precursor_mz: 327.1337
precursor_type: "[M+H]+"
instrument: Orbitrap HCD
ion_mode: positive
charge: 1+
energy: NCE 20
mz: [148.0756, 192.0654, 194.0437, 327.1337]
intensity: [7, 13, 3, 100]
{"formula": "C18H18N2O4", "fragments": "192.0654 C10H10NO3+, 148.0756 C9H10NO+", "smiles": "COc1cc(=O)n2c(c1C(=O)Nc1ccc(C(C)=O)cc1)CCC2"}
